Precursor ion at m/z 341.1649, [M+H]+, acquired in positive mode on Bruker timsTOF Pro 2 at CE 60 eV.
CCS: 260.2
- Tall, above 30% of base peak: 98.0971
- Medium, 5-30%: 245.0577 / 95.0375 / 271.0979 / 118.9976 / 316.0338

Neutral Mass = 340.1569
Formula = C15H24N4O3S
Smiles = Cc1cnn(CC2CCCCN2C(=O)CN2CCCS2(=O)=O)c1
